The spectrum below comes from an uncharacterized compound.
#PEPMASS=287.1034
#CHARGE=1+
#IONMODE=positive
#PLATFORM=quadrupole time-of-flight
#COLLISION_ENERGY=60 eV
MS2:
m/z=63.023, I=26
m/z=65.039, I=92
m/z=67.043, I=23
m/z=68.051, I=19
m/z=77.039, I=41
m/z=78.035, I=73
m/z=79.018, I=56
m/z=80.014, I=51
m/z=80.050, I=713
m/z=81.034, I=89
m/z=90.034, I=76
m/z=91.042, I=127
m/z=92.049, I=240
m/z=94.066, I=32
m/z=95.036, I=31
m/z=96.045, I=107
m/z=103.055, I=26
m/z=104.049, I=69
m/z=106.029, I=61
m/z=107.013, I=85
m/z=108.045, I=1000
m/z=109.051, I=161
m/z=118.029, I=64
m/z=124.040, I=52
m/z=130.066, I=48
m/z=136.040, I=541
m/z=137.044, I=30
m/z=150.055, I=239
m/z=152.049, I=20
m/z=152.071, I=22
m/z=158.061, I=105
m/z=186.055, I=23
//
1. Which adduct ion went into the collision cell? [M+H]+
2. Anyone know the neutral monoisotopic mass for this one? 286.0954
3. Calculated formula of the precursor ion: C15H15N2O4+
4. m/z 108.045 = C6H6NO+
5. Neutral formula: C15H14N2O4
6. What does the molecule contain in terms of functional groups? amide, benzene ring, pyridine
7. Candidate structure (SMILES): Cc1cc(=O)[nH]cc1C(=O)Nc1ccc2c(c1)OCCO2
8. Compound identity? N-(2,3-dihydro-1,4-benzodioxin-6-yl)-4-methyl-6-oxo-1,6-dihydropyridine-3-carboxamide
